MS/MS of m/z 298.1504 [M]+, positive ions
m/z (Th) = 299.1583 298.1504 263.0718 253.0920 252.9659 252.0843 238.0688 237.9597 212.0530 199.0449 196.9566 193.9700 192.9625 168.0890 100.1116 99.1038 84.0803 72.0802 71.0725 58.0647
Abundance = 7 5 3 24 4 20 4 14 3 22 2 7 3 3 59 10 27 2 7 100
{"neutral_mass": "298.1504", "formula": "C18H22N2S", "fragments": "100.1116 C6H14N+, 84.0803 C5H10N+, 58.0647 C3H8N+", "rdbe": "9", "class": "Benzothiazines / Phenothiazines", "groups": "tertiary amine, aniline nitrogen, benzene ring", "name": "trimeprazine", "smiles": "CC(CN(C)C)CN1c2ccccc2Sc2ccccc21", "instrument": "Orbitrap ID-X", "collision_energy": "NCE 20%"}
